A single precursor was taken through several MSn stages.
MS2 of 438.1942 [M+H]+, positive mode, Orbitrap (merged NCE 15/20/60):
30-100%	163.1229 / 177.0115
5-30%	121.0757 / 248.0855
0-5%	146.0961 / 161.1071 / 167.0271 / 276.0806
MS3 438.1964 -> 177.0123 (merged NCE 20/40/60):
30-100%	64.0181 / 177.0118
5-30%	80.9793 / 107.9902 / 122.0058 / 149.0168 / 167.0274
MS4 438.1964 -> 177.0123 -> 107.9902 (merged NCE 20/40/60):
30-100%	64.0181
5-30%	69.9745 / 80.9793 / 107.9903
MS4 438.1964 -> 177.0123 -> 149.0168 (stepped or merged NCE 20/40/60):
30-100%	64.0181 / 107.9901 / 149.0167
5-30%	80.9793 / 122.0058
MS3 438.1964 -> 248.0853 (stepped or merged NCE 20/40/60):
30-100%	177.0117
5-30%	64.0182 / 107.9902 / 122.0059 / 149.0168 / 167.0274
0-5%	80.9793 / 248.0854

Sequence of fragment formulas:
C23H28N5O2S+ -(C15H23N3O)-> C8H5N2OS+ -(CO)-> C7H5N2S+
C23H28N5O2S+ -(C11H14N2O)-> C12H14N3OS+
formula	C23H27N5O2S
smiles	CCCC(NC(=O)c1cnc2snc(C)c2c1)C(=O)Nc1cccc(N2CCCC2)c1
name	2-({3-methyl-[1,2]thiazolo[5,4-b]pyridin-5-yl}formamido)-N-[3-(pyrrolidin-1-yl)phenyl]pentanamide
